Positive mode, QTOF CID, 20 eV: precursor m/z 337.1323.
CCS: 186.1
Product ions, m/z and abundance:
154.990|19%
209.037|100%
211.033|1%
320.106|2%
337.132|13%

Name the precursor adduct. [M+H]+. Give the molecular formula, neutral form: C17H21ClN2O3. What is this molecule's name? 2-chloro-4-cyclobutoxy-N-(2-methyl-6-oxopiperidin-3-yl)benzamide. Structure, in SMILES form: CC1NC(=O)CCC1NC(=O)c1ccc(OC2CCC2)cc1Cl.
